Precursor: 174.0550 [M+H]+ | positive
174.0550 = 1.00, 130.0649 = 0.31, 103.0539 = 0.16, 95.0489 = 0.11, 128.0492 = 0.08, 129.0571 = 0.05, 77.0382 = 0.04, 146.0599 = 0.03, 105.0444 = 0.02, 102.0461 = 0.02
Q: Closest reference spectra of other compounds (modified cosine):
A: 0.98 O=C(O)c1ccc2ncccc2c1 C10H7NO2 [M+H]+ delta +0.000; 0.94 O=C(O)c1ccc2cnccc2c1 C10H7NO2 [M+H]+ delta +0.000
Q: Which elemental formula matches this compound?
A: C10H7NO2
Q: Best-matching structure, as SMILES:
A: O=C(O)c1cccc2ncccc12
Q: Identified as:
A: Quinoline-5-carboxylic acid
Q: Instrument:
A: Orbitrap ID-X
Q: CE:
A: merged NCE 20/45/60
